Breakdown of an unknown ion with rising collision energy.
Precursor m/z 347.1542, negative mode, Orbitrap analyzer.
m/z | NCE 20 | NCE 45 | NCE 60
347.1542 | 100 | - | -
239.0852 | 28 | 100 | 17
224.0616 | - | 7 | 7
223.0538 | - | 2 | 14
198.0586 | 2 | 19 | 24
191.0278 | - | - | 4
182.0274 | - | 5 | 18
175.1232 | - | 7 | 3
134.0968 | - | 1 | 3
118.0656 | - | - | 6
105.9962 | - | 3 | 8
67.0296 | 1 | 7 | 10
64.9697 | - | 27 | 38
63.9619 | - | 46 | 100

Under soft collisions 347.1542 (C17H23N4O2S-) leads; under hard collisions 63.9619 (O2S-) leads.
1. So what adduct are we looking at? [M-H]-
2. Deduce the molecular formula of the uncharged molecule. C17H24N4O2S
3. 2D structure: Cc1ccc(S(=O)(=O)NC2CC(Cn3cccn3)C2)cc1N(C)C
